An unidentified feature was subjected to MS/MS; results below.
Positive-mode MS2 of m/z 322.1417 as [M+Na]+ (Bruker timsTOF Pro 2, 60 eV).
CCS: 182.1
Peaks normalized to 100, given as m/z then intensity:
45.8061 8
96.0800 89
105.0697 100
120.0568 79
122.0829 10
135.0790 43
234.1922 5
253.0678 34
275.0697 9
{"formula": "C18H21NO3", "rdbe": "9", "smiles": "COc1ccc(C(C)N(C)C(=O)c2occ3c2CCC3)cc1"}
